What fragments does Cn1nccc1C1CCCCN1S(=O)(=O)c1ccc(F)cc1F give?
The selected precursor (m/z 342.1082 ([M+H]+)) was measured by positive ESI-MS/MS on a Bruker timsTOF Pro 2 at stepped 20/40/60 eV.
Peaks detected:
83.060 28 C4H7N2+
109.076 4 C6H9N2+
113.020 16 C6H3F2+
129.015 19
150.103 29 C8H12N3+
176.982 30 C6H3F2O2S+
260.055 32 C11H12F2NO2S+
342.109 100 C15H18F2N3O2S+
